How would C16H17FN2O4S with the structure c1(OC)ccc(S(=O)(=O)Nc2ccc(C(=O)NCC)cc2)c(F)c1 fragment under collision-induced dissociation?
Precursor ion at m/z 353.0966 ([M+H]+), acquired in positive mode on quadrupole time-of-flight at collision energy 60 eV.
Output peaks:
mass=77.0385 i=6 assignment=C6H5+
mass=90.0341 i=3 assignment=C6H4N+
mass=91.0421 i=70 assignment=C6H5N+
mass=92.0261 i=13 assignment=C6H4O+
mass=93.0334 i=4 assignment=C6H5O+
mass=93.0579 i=16
mass=94.0654 i=4 assignment=C6H8N+
mass=95.0295 i=12 assignment=C6H4F+
mass=107.0608 i=6 assignment=C6H7N2+
mass=110.0170 i=14 assignment=C6H3FO+
mass=113.0401 i=9 assignment=C6H6FO+
mass=118.0532 i=6
mass=119.0371 i=100 assignment=C7H5NO+
mass=122.0606 i=7
mass=125.0402 i=5 assignment=C7H6FO+
mass=135.0915 i=5 assignment=C8H11N2+
mass=137.0840 i=5
mass=141.0354 i=40
mass=149.0716 i=4
mass=164.0942 i=11 assignment=C9H12N2O+
CCS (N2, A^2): 186.8
